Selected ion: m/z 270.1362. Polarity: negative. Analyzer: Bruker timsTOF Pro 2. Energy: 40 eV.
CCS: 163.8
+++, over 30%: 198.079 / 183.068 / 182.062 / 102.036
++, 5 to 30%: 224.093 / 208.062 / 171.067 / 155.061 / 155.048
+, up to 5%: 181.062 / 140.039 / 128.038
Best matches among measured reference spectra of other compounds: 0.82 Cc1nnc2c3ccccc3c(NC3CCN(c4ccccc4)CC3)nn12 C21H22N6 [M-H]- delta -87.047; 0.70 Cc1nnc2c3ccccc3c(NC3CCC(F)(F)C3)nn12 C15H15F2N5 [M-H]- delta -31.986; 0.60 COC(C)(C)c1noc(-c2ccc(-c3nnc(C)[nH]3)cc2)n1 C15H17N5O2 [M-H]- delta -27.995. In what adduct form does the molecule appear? [M-H]-. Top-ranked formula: C14H17N5O. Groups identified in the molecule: alcohol; benzene ring. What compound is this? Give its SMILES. Cc1nnc2c3ccccc3c(NC(C)CCO)nn12.
